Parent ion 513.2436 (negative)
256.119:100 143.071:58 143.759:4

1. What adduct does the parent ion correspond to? [2M-H]-
2. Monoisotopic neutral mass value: 257.1263
3. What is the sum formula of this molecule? C12H19NO5
4. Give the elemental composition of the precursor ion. C24H37N2O10-
5. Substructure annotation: carboxylic acid, amide, morpholine
6. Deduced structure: CC(OCC1CC1)C(=O)N1CCOCC1C(=O)O
7. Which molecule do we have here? 4-[2-(cyclopropylmethoxy)propanoyl]morpholine-3-carboxylic acid
8. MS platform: Bruker timsTOF Pro 2
9. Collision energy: 20/40/60 eV combined
10. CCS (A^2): 226.8
